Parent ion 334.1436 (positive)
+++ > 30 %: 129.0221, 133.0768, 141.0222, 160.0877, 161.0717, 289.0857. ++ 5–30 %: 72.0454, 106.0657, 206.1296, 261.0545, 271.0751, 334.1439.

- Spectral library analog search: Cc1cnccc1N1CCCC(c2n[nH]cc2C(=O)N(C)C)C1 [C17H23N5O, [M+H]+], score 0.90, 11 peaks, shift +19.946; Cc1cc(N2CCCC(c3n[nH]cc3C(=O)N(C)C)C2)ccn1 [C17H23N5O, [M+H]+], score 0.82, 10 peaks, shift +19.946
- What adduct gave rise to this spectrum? [M+H]+
- What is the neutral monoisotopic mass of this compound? 333.1356
- What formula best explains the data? C16H20ClN5O
- What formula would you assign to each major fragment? 289.0857 C14H14ClN4O+, 261.0545 C12H10ClN4O+, 161.0717 C9H9N2O+, 160.0877 C9H10N3+, 141.0222 C6H6ClN2+, 133.0768 C8H9N2+, 129.0221 C5H6ClN2+, 106.0657 C7H8N+
- Suggested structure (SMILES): CN(C)C(=O)c1c[nH]nc1C1CCCN(c2ccncc2Cl)C1
- Instrument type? Bruker timsTOF Pro 2
- CE: 40 eV
- Collision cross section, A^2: 176.9
